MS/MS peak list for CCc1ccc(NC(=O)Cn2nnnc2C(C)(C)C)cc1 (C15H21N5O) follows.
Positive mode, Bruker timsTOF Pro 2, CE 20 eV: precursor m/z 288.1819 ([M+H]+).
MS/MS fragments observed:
{[288.1823,100.0](C15H22N5O+) [162.0917,26.5](C10H12NO+) [134.0602,21.7](C8H8NO+) [189.1026,11.4] [134.0968,10.6](C9H12N+) [245.1650,9.7] [106.0651,5.8](C7H8N+) [148.0742,4.7](C9H10NO+) [127.0979,3.7](C5H11N4+)}
